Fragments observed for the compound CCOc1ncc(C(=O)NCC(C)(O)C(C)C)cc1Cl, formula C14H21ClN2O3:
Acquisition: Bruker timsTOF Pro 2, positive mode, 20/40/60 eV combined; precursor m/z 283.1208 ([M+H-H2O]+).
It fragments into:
184.0169 (100, C8H7ClNO2+), 155.9856 (90, C6H3ClNO2+), 127.9905 (26, C5H3ClNO+), 201.0434 (21, C8H10ClN2O2+), 72.9849 (17), 283.1219 (14, C14H20ClN2O2+), 83.0867 (5, C6H11+), 99.9956 (4, C4H3ClN+), 173.0130 (4, C6H6ClN2O2+), 213.0433 (3, C9H10ClN2O2+)
